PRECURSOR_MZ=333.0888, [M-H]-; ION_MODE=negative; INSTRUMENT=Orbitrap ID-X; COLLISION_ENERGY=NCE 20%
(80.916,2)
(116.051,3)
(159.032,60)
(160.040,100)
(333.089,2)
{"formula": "C19H14N2O4", "fragments": "160.040 C9H6NO2-; 159.032 C9H5NO2-", "class": "Organoheterocyclic compounds > Indoles and derivatives > Indolyl carboxylic acids and derivatives", "smiles": "O=C(O)C(Cc1c[nH]c2ccccc12)N1C(=O)c2ccccc2C1=O", "name": "phathalic-anhydride L-tryptophan"}
